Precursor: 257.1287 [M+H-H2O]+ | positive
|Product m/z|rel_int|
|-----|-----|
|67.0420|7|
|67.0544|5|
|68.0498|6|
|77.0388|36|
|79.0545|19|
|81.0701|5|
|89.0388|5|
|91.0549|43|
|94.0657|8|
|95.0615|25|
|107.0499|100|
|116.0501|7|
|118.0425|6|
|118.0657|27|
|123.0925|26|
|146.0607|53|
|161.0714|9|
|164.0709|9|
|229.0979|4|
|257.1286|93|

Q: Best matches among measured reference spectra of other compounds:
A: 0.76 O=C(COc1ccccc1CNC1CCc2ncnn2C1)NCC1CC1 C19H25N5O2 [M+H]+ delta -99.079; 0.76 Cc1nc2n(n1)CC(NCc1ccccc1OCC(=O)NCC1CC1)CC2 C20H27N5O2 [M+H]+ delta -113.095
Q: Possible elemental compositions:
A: C15H18N2O3 (+0.9 ppm), C13H20F2N2S (+1.7 ppm), C10H21F3N2OS (-2.5 ppm), C12H22ClF3O (+3.1 ppm), C13H15FN6 (-8.2 ppm); 19 CHNOPSFCl formulas within 10 ppm
Q: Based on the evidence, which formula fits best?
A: C15H18N2O3
Q: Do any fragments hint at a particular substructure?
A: 91.0549 = benzyl/tropylium; 77.0388 = phenyl
Q: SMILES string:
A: OCc1ccccc1OCc1nc(C2CCCC2)no1
Q: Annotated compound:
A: {2-[(3-cyclopentyl-1,2,4-oxadiazol-5-yl)methoxy]phenyl}methanol
Q: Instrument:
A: Bruker timsTOF Pro 2
Q: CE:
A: 20/40/60 eV combined
Q: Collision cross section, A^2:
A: 155.8
